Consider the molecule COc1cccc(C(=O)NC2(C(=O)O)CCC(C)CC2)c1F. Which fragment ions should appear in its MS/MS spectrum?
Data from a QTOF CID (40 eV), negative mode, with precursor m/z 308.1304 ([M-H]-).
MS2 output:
strong (>30%): 95.030 [C6H4F-] 105.035 [C7H5O-] 125.041 [C7H6FO-] 160.040 [C9H6NO2-] 172.040 [C10H6NO2-] 228.103 [C14H14NO2-] 229.111 [C14H15NO2-] 244.135
medium (5-30%): 75.024 [C6H3-] 91.019 [C6H3O-] 92.027 [C6H4O-] 107.050 [C7H7O-] 147.033 [C8H5NO2-] 186.056 [C11H8NO2-] 200.072 [C12H10NO2-] 214.087 [C13H12NO2-]
CCS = 176.8
